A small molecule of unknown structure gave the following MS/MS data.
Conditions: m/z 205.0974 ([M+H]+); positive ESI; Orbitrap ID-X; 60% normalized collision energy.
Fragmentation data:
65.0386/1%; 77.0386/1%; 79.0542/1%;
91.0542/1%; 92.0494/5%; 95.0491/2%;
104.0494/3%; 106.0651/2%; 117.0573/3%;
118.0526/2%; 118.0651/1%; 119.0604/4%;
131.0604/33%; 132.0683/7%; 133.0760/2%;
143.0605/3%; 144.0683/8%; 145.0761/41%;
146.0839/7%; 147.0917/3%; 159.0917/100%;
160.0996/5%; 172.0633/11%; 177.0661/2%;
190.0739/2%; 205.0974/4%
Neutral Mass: 204.0899
Precursor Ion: C11H13N2O2+
Fragments: 159.0917 C10H11N2+; 145.0761 C9H9N2+; 131.0604 C8H7N2+
Neutral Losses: CH2O2 (formic acid (or H2O + CO)) to 159.0917; C2H4O2 (acetic acid) to 145.0761
Formula: C11H12N2O2
Rdbe: 7
Groups: carboxylic acid; benzene ring; imidazole
Smiles: CCc1nc2ccccc2n1CC(=O)O
